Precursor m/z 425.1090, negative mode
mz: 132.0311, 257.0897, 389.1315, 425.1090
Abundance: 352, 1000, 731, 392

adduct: [M+Cl]-
formula: C15H18N8O5
precursor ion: C15H18ClN8O5-
fragments: 389.1315 C15H17N8O5-, 132.0311 C5H2N5-
smiles: O=C(NC)c1cnn(-c2nc(N)c3ncn(C4OC(CO)C(O)C4O)c3n2)c1
name: Regadenoson
instrument: Orbitrap ID-X
collision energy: stepped or merged NCE 20/30/60
